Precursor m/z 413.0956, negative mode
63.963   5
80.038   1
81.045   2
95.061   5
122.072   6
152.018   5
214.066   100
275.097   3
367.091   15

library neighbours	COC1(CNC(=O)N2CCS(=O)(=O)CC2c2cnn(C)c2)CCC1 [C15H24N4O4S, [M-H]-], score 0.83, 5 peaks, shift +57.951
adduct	[M+HCOO]-
formula	C15H20N4O3S2
neutral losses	CH2O2 (formic acid from the adduct) to 367.091
smiles	n1(C)cc(C2CS(=O)(=O)CCN2C(=O)NCCc2ccsc2)cn1
instrument	Bruker timsTOF Pro 2
collision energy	stepped 20/40/60 eV
ccs	192.6
